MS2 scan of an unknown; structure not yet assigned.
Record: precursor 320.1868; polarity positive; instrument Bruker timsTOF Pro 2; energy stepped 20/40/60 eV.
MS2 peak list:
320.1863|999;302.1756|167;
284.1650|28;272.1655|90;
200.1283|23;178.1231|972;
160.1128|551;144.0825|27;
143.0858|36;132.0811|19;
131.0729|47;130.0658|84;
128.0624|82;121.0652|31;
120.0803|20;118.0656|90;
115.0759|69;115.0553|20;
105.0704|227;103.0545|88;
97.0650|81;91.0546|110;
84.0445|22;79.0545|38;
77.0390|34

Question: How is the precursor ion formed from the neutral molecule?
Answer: [M+H]+
Question: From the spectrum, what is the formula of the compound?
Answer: C18H25NO4
Question: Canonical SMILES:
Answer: CC1CN(C(=O)C(O)C2CCOCC2)CC(c2ccccc2)O1
